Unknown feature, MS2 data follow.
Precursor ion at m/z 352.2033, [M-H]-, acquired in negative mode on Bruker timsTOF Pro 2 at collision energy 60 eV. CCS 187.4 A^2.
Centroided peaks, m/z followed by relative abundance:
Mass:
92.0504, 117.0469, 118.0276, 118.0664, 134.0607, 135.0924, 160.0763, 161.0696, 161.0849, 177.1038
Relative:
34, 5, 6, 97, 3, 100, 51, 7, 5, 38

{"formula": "C21H27N3O2", "groups": "amide, urea, benzene ring", "smiles": "CC(=O)Nc1cccc(C(C)NC(=O)NC(C)c2cc(C)ccc2C)c1"}
